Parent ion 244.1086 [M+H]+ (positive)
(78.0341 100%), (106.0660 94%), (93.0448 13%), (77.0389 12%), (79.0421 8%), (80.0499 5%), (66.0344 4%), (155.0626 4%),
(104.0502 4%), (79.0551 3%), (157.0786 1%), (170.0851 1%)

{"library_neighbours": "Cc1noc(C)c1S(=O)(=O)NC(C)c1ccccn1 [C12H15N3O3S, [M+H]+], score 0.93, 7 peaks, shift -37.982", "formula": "C13H13N3O2", "fragments": "106.0660 C7H8N+; 93.0448 C5H5N2+; 78.0341 C5H4N+", "smiles": "CC(Nc1cccc(C(=O)O)n1)c1ccccn1", "name": "6-{[1-(pyridin-2-yl)ethyl]amino}pyridine-2-carboxylic acid", "instrument": "Bruker timsTOF Pro 2", "collision_energy": "60 eV", "ccs": "147.6"}
